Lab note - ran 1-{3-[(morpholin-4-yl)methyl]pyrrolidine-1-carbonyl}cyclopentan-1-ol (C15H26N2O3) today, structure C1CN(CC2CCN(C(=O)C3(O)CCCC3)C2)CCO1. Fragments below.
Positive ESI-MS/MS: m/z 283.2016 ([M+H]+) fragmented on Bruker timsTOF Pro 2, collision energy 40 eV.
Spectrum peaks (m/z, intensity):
m/z | Int. | Ion
84.082 | 15 | C5H10N+
85.066 | 7 | C5H9O+
95.050 | 31 | C6H7O+
100.076 | 100 | C5H10NO+
140.108 | 3 | C8H14NO+
154.123 | 2 | C9H16NO+
171.150 | 27 | C9H19N2O+
197.129 | 18 | C10H17N2O2+
265.192 | 4 | C15H25N2O2+
